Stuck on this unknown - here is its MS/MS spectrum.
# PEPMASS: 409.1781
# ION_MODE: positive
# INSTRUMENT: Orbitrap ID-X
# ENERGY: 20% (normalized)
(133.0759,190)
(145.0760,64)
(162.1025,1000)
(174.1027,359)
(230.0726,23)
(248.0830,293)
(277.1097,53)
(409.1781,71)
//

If [M+H]+ is correct, the neutral compound is 409.1781 - 1.0073 = 408.1708 Da.
Of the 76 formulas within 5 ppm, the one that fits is C21H21FN6O2 (-0.4 ppm, RDBE 14).
Main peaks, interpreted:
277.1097 C13H14FN4O2+, loss of C8H8N2
248.0830 C12H11FN3O2+, loss of C9H11N3
174.1027 C10H12N3+, loss of C11H10FN3O2
162.1025 C9H12N3+, loss of C12H10FN3O2
145.0760 C9H9N2+, loss of C12H13FN4O2
133.0759 C8H9N2+, loss of C13H13FN4O2
Pretty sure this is O=C(NCc1ncccc1F)c1coc(CCNCCc2nc3ccccc3[nH]2)n1 - formula checks out as C21H21FN6O2.
